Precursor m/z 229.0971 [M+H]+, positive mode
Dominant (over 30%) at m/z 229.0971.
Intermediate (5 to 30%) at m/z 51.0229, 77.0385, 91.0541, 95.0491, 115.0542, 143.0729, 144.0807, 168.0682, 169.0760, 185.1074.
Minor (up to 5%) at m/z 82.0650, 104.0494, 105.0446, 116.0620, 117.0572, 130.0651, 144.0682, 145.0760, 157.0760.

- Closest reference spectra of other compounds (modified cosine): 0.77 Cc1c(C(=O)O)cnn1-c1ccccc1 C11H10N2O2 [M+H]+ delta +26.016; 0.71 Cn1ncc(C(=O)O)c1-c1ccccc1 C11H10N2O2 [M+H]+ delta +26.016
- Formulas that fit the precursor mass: C13H12N2O2 (-0.2 ppm), C8H13ClN6 (+3.5 ppm), C8H15F3N2S (-4.3 ppm), C7H18Cl2N4 (-4.5 ppm); 7 CHNOPSFCl formulas within 5 ppm
- Which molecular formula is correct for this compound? C13H12N2O2
- Annotated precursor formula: C13H13N2O2+
- Which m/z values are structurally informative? 77.0385 = phenyl
- Which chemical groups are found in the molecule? carboxylic acid, benzene ring, pyrazole
- What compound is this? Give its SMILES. O=C(O)c1cnn(-c2ccccc2)c1C1CC1
- MS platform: Orbitrap ID-X, MSn scans merged into one pseudo-MS2
- Collision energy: NCE 20/40/45/60 merged
